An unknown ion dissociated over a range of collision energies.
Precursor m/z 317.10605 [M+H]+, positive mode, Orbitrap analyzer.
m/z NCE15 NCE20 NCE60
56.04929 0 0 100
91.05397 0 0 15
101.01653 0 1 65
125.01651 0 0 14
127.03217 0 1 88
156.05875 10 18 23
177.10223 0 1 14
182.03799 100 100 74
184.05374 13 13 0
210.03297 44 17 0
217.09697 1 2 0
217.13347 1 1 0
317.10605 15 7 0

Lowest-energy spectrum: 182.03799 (C7H8N3OS+) on top. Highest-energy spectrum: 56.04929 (C3H6N+) on top.
Formula	C15H16N4O2S
Smiles	Cc1ccccc1NC(=O)N1CCN(c2nccs2)C(=O)C1
